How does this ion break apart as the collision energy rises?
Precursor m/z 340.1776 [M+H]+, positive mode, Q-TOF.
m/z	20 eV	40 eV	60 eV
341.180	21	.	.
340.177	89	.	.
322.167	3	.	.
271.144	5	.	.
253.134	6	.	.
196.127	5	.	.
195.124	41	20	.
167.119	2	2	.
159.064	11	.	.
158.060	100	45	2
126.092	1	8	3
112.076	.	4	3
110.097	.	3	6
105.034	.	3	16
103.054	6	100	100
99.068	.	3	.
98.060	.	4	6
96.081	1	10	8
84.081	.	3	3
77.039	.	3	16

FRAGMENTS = 195.124 C9H15N4O+, 158.060 C10H8NO+, 96.081 C6H10N+, 77.039 C6H5+
FORMULA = C18H21N5O2
SMILES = OC1(Cn2ccnn2)CCCN(Cc2ncc(-c3ccccc3)o2)C1
